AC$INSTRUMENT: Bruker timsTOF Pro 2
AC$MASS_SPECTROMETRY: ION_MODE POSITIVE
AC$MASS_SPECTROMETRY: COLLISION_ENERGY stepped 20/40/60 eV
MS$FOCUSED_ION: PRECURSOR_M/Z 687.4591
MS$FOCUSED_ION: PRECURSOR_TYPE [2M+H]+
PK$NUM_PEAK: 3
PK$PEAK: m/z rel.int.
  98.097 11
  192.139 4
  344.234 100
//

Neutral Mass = 343.2260
Formula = C20H29N3O2
Precursor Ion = C40H59N6O4+
Fragments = 344.234 C20H30N3O2+, 192.139 C12H18NO+, 98.097 C6H12N+
Smiles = C#CC(NC(=O)NCc1ccc(OC2CCN(C)CC2)cc1)C(C)C
